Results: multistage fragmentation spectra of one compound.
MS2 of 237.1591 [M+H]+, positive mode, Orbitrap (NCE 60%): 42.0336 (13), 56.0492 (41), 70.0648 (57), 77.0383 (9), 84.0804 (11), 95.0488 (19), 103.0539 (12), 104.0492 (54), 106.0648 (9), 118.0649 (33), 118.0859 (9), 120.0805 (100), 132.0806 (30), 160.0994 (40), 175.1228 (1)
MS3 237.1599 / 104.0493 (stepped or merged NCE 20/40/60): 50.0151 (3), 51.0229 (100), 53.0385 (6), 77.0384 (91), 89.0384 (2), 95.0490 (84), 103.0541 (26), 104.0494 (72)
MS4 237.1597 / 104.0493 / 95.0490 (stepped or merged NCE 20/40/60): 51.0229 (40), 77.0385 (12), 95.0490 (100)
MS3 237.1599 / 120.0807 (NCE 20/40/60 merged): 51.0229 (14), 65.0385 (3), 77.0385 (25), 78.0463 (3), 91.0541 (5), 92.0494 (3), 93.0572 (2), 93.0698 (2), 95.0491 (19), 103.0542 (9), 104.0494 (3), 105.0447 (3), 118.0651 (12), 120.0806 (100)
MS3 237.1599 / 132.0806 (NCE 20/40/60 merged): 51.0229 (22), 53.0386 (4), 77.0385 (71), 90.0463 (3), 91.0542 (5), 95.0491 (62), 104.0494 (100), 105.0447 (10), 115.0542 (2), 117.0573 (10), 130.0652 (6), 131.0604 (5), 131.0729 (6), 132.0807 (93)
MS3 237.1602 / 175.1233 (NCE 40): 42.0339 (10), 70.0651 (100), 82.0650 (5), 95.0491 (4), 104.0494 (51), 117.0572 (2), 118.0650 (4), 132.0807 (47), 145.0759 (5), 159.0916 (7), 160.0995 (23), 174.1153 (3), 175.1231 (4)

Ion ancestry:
C13H21N2O2+, minus C6H15NO2 gives C7H6N+
C13H21N2O2+, minus C5H11NO2 gives C8H10N+
C13H21N2O2+, minus C4H11NO2 gives C9H10N+
C13H21N2O2+, minus C2H6O2 gives C11H15N2+
FORMULA: C13H20N2O2
SMILES: OCC(O)CN1CCN(c2ccccc2)CC1
